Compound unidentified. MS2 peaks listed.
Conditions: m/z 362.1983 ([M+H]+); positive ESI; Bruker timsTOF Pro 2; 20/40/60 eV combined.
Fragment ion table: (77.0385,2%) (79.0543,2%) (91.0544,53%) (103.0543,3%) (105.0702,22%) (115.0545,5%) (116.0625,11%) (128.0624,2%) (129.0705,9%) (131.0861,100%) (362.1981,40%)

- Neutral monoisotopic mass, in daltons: 361.1903
- What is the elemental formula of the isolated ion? C21H24N5O+
- Peak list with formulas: 131.0861 C10H11+, 129.0705 C10H9+, 116.0625 C9H8+, 105.0702 C8H9+, 91.0544 C7H7+
- Deduce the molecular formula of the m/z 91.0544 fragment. C7H7+
- Neutral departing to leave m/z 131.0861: C11H13N5O
- Key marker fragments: 91.0544 = benzyl/tropylium
- What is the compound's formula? C21H23N5O
- In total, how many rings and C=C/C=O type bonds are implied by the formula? 13
- Annotation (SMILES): Cc1ccc(Cc2nnn(CC(=O)NC(c3ccccc3)C3CC3)n2)cc1
